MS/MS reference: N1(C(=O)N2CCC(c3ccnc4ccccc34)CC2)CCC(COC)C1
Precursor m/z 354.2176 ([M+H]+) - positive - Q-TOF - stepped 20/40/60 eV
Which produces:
354.218 100 C21H28N3O2+
239.118 31 C15H15N2O+
142.087 16 C7H12NO2+
168.081 12 C12H10N+
196.112 10 C14H14N+
181.088 8 C13H11N+
182.096 7 C13H12N+
167.073 7 C12H9N+
170.097 6 C12H12N+
154.066 6 C11H8N+
180.081 5 C13H10N+
194.097 5 C14H12N+
82.065 3 C5H8N+
99.080 3 C6H11O+
130.065 3 C9H8N+
110.060 2 C6H8NO+
112.076 2 C6H10NO+
